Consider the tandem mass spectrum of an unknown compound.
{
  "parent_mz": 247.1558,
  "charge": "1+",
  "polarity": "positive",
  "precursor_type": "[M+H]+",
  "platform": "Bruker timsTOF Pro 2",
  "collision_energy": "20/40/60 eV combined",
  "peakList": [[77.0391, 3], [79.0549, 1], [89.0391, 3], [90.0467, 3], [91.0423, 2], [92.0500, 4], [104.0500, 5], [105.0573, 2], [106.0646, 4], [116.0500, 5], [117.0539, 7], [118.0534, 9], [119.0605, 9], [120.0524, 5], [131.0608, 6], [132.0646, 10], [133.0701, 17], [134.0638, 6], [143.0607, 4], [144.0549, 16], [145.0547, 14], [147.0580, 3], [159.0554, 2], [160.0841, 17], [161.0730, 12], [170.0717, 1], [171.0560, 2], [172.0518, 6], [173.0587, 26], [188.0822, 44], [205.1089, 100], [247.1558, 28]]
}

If [M+H]+ is correct, the neutral compound is 247.1558 - 1.0073 = 246.1485 Da.
Note: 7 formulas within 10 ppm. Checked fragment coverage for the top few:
C13H18N4O +1.9 ppm, 71%
C11H23N2O2P -4.8 ppm, 37%
C8H18F4N4 +7.2 ppm, 50%
Only C13H18N4O explains m/z 143.0607, assigning it to C9H7N2+; C8H18F4N4 does not.
Since C13H18N4O explains more fragment intensity than any rival, it was chosen (+1.9 ppm, RDBE 7).
Fragments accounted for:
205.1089 C10H13N4O+, loss of propene (C3H6)
188.0822 C10H10N3O+, loss of C3H9N
173.0587 C9H7N3O+, loss of C4H12N
172.0518 C9H6N3O+, loss of C4H13N
144.0549 C8H6N3+, loss of C5H13NO
Cleaved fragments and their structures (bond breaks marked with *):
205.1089 *Oc1cncc(-c2cnn(C)c2CN)c1
188.0822 *Cc1c(-c2cncc(O*)c2)cnn1C
173.0587 *Oc1cncc(-c2cnn(C)c2*)c1
172.0518 *Oc1cncc(-c2cnn(C)c2*)c1
The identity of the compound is CC(C)Oc1cncc(-c2cnn(C)c2CN)c1, formula C13H18N4O.
